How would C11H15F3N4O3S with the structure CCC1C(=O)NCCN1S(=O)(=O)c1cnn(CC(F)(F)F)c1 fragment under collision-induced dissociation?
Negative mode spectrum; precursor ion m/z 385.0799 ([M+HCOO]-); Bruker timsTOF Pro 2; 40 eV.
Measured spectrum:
```
109.0210 [9] "C5H2FN2-"
129.0271 [65] "C5H3F2N2-"
149.0336 [100] "C5H4F3N2-"
192.9889 [69] "C5H3F2N2O2S-"
212.9954 [79]
272.0512 [28] "C10H11FN3O3S-"
279.0553 [76] "C11H11N4O3S-"
299.0637 [5]
```
Collision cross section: 173.2
